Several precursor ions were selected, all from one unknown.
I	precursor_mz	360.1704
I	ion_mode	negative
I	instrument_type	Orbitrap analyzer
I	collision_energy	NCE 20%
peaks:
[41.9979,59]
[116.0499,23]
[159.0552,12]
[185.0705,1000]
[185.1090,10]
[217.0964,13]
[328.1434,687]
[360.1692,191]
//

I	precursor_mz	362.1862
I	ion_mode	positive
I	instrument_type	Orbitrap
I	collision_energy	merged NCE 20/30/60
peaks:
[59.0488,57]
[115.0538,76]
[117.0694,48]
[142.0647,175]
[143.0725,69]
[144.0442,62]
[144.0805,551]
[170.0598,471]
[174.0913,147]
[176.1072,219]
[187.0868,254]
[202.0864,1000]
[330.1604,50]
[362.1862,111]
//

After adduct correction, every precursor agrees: 361.1777 from 360.1704 as [M-H]-, 361.1789 from 362.1862 as [M+H]+.
{"formula": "C22H23N3O2", "fragments": "from the [M+H]+ precursor, 202.0864 C12H12NO2+; 187.0868 C11H11N2O+; 176.1072 C11H14NO+; 170.0598 C11H8NO+; 144.0805 C10H10N+", "smiles": "c1[nH]c2ccccc2c1CCNC(=O)c1cc2ccccc2n1CCOC"}
